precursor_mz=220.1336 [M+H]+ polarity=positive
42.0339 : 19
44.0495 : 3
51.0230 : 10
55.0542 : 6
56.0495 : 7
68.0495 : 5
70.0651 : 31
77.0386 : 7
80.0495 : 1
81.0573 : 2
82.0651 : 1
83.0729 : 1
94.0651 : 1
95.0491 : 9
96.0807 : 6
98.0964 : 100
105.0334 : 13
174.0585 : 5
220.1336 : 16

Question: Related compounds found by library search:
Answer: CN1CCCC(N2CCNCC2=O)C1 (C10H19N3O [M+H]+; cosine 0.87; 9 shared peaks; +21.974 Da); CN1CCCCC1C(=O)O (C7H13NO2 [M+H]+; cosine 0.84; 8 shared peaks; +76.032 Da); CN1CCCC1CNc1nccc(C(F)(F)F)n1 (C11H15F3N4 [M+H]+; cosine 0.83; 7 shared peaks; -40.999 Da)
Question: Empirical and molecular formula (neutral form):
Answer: C13H17NO2
Question: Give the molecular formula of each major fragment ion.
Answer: 98.0964 C6H12N+, 70.0651 C4H8N+, 42.0339 C2H4N+
Question: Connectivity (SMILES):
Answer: CN1CCCC1COC(=O)c1ccccc1
Question: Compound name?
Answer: (S)-UFR2709
Question: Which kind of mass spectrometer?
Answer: Orbitrap ID-X, MSn scans merged into one pseudo-MS2
Question: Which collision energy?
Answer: merged NCE 20/30/40/60
